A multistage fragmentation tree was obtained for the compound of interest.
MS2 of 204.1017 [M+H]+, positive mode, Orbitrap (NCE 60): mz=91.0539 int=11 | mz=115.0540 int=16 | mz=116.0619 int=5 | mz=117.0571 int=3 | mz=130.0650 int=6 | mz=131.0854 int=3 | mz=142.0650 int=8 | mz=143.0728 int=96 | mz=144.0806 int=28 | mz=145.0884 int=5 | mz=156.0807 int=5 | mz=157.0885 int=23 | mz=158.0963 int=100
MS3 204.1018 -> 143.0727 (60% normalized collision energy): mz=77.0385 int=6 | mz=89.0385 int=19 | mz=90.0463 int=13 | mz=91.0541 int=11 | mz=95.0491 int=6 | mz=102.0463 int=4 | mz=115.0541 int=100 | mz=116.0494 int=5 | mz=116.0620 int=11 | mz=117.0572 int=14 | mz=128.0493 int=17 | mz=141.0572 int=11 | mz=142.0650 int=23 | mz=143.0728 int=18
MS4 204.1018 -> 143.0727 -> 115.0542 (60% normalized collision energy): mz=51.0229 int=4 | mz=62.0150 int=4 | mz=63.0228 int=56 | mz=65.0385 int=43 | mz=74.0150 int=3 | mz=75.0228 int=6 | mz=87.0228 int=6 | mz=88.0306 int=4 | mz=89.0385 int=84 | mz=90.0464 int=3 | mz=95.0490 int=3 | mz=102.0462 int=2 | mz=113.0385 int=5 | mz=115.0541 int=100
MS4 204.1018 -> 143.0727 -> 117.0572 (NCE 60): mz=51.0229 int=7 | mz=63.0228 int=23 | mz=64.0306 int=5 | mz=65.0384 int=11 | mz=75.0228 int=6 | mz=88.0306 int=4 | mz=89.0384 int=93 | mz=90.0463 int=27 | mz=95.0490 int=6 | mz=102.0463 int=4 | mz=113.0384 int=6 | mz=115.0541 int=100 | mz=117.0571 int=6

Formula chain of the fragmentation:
C12H14NO2+ -(C2H5O2)-> C10H9N+ -(CH2N)-> C9H7+
C12H14NO2+ -(C2H5O2)-> C10H9N+ -(C2H2)-> C8H7N+
Which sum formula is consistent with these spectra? C12H13NO2
Resolved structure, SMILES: Cc1ccc2[nH]c(C)c(CC(=O)O)c2c1
